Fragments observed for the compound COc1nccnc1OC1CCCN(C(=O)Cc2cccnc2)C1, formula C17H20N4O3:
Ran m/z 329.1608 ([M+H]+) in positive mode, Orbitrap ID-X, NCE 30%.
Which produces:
S >30%: 84.0804 / 203.1180
M 5-30%: 120.0441 / 174.1026 / 329.1579
